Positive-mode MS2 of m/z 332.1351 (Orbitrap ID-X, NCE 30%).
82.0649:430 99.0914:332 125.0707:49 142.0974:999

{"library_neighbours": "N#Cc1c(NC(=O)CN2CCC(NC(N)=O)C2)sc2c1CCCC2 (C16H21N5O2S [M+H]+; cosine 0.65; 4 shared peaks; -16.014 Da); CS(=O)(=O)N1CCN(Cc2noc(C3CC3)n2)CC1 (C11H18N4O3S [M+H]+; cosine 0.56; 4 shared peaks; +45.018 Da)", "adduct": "[M+H]+", "neutral_mass": "331.1281", "formula": "C15H17N5O4", "smiles": "C(N)(=O)NC1CCN(Cc2nc(-c3ccc4c(c3)OCO4)no2)C1"}
